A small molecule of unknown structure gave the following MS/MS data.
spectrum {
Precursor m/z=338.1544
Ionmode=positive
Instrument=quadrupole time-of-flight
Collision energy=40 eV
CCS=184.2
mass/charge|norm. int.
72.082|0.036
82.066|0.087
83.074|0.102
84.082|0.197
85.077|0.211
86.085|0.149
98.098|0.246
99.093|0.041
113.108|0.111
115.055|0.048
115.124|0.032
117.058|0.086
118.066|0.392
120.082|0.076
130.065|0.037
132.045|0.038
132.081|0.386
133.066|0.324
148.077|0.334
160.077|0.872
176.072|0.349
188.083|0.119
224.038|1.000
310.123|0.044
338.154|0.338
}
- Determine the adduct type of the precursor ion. [M+H]+
- Which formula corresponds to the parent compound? C16H23N3O3S
- Give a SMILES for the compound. C1CCc2cc(S(=O)(=O)N3CCC(N(C)C)C3)ccc2NC1=O
